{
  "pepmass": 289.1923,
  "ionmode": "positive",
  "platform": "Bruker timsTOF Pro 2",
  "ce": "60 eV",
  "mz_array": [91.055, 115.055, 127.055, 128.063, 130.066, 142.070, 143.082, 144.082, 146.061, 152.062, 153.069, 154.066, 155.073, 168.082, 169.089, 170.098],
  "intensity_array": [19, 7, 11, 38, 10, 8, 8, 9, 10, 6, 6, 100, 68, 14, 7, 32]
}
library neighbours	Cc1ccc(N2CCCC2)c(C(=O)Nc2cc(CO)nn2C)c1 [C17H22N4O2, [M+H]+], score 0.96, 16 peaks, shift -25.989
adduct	[M+H]+
formula	C17H24N2O2
smiles	COCC1CCN1C(=O)c1cc(C)ccc1N1CCCC1
